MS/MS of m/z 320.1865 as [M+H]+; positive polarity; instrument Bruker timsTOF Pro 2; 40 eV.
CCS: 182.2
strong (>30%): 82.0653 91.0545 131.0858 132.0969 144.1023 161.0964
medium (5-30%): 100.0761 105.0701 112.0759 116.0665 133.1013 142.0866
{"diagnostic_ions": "91.0545 = benzyl/tropylium", "formula": "C18H25NO4", "smiles": "COC1CC(CO)N(C(=O)COc2ccc3c(c2)CCCC3)C1"}
